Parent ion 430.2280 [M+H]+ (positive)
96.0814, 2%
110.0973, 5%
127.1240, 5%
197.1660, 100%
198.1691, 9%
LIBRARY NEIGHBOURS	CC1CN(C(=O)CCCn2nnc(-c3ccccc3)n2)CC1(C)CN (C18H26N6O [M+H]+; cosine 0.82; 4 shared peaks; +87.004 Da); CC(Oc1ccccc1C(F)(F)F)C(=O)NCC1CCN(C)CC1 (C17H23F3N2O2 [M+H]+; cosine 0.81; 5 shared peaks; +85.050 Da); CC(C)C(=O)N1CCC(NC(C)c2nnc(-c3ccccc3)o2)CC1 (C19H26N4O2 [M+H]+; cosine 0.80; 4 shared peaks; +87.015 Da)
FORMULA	C22H31N5O2S
FRAGMENTS	197.1660 C11H21N2O+, 127.1240 C7H15N2+, 110.0973 C7H12N+
GROUPS	amide; tertiary amine; benzene ring; piperidine
SMILES	C(C)c1ccc(NC(=O)c2nnc(CN3CCCC(CNC(=O)C(C)C)C3)s2)cc1
INSTRUMENT	Bruker timsTOF Pro 2
COLLISION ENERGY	40 eV
CCS	217.2
